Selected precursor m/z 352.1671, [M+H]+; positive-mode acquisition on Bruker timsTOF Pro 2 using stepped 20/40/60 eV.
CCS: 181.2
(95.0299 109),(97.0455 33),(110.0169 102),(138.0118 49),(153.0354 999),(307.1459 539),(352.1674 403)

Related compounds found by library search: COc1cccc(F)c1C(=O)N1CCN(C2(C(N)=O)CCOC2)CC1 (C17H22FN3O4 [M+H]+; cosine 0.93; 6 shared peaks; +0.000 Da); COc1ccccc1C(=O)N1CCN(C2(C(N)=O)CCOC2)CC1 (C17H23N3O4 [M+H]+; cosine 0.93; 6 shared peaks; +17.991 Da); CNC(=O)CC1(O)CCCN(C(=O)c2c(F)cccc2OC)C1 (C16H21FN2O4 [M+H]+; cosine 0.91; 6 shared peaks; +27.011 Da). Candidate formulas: C17H22FN3O4 (+1.1 ppm), C15H19F2N7O (-6.0 ppm), C17H25ClF3NO (+6.1 ppm), C12H25N5O5S (+6.2 ppm), C9H23F2N5O7 (+9.3 ppm); 50 CHNOPSFCl formulas within 10 ppm. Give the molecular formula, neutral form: C17H22FN3O4. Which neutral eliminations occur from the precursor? CH3NO (formamide (or NH3 + CO)) to 307.1459. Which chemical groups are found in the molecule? amide; methoxy; tertiary amine; benzene ring; piperazine; aryl fluoride. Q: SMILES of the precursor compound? COc1ccc(F)cc1C(=O)N1CCN(C2(C(N)=O)CCOC2)CC1. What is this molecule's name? 3-[4-(5-fluoro-2-methoxybenzoyl)piperazin-1-yl]oxolane-3-carboxamide.
